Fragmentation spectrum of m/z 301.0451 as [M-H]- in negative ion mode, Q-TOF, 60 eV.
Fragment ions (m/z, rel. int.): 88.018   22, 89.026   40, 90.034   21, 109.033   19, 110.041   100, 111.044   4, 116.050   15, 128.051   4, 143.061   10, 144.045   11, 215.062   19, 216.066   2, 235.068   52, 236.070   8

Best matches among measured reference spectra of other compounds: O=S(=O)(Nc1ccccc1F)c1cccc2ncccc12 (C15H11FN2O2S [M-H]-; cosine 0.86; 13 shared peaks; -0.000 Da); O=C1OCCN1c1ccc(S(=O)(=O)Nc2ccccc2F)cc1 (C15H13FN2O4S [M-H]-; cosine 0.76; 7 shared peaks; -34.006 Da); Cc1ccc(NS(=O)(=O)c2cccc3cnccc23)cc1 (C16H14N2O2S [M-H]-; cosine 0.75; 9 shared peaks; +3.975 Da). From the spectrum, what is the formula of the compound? C15H11FN2O2S. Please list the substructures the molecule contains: aniline nitrogen; sulfonamide; benzene ring; pyridine; aryl fluoride. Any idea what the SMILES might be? O=S(=O)(Nc1cccc(F)c1)c1ccc2ncccc2c1.
